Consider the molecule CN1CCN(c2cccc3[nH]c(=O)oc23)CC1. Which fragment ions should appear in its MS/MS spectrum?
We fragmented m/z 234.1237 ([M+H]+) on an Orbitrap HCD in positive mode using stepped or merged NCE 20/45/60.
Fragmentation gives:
<Mz>58.0650 70.0650 80.0493 106.0286 134.0236 149.0711 177.0662 234.1241</Mz>
<y>36 5 4 8 13 4 28 100</y>
